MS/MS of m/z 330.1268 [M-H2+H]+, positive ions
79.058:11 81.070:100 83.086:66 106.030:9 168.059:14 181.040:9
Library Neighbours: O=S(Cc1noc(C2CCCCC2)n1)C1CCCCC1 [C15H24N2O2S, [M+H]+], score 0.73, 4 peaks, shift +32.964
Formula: C17H21N3O2S
Smiles: c1scc(C)c1-c1noc(C2CN(C(=O)C3CCCCC3)C2)n1
Name: 5-(1-cyclohexanecarbonylazetidin-3-yl)-3-(4-methylthiophen-3-yl)-1,2,4-oxadiazole
Instrument: Bruker timsTOF Pro 2
Collision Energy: 40 eV
Ccs: 186.7
